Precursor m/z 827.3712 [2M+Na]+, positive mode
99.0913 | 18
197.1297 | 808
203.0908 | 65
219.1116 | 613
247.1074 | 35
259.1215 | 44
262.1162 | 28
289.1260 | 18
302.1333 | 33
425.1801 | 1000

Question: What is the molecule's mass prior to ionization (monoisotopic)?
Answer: 402.1903
Question: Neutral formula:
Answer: C20H26N4O5
Question: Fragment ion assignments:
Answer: 247.1074 C13H15N2O3+; 219.1116 C10H16N2NaO2+; 203.0908 C8H12N4NaO+
Question: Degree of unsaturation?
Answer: 10
Question: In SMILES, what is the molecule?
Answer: COc1ccc(OCc2noc(CN3CCN(C(=O)C4CCCO4)CC3)n2)cc1
Question: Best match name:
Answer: 1-({3-[(4-methoxyphenoxy)methyl]-1,2,4-oxadiazol-5-yl}methyl)-4-(oxolane-2-carbonyl)piperazine
Question: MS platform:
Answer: Bruker timsTOF Pro 2
Question: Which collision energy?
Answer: 60 eV
Question: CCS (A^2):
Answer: 274.1
